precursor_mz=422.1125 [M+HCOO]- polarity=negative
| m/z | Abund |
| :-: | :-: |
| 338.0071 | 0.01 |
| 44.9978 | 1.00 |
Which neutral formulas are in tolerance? C18H20ClN3O4 (+0.2 ppm), C17H20FN5S2 (-0.3 ppm), C11H17ClF5N7 (-3.0 ppm); 55 CHNOPSFCl formulas within 5 ppm
What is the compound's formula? C18H20ClN3O4
Rings/DBs: 10
Does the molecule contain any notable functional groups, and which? amide, alcohol, benzene ring, pyrrolidine, aryl chloride
In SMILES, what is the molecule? CCc1nnc(C2CC(O)CN2C(=O)C2COc3ccc(Cl)cc3C2)o1
MS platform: Orbitrap ID-X
Collision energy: 15% (normalized)
